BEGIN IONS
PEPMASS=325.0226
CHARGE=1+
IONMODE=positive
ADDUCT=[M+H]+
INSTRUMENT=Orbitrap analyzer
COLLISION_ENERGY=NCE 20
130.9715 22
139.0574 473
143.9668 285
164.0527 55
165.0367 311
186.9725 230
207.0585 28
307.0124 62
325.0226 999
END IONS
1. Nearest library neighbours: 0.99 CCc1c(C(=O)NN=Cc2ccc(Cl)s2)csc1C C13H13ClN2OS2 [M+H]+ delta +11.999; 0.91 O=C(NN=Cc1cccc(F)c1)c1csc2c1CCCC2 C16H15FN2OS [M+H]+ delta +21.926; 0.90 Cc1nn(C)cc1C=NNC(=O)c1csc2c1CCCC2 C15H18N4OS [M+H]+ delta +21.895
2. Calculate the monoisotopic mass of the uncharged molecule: 324.0158
3. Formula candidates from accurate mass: C19H7ClF2O (-0.1 ppm), C14H13ClN2OS2 (-1.4 ppm), C6H15Cl2FN6S2 (-2.3 ppm), C10H14FN2O3PS2 (-4.4 ppm); 60 CHNOPSFCl formulas within 5 ppm
4. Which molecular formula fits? C14H13ClN2OS2
5. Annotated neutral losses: H2O (water) to 307.0124
6. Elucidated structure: O=C(NN=Cc1ccc(Cl)s1)c1csc2c1CCCC2
